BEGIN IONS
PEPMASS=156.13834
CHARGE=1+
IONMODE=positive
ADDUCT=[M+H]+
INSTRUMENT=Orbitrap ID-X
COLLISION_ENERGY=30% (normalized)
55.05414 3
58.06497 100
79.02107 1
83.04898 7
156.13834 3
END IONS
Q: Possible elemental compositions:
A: C9H17NO (+0.3 ppm)
Q: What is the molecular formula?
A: C9H17NO
Q: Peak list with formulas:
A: 83.04898 C5H7O+; 58.06497 C3H8N+
Q: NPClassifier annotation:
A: Alkaloids > Lysine alkaloids
Q: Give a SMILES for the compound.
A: CC1(C)CC(=O)CC(C)(C)N1
Q: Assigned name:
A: Triacetonamine
Q: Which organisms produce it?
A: Caroxylon tetrandrum, Agelas oroides
